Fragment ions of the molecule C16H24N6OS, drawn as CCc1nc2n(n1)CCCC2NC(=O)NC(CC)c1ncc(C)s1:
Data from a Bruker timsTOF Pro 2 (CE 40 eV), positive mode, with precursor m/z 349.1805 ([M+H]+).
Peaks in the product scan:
83.0616/0.024
140.0535/0.458
150.1033/1.000
167.1298/0.025
193.1092/0.341
